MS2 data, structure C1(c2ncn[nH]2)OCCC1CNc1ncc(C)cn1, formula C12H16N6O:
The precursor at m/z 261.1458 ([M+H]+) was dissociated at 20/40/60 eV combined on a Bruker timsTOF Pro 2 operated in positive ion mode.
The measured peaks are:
+++ over 30%: 122.0720 [C6H8N3+] / 261.1462 [C12H17N6O+]. ++ 5 to 30%: 93.0452 [C5H5N2+] / 95.0613 [C5H7N2+] / 110.0716 [C5H8N3+] / 140.0827 [C6H10N3O+] / 152.0826 [C7H10N3O+]. + up to 5%: 83.0493 [C5H7O+] / 124.0875 [C6H10N3+] / 134.0716 [C7H8N3+].
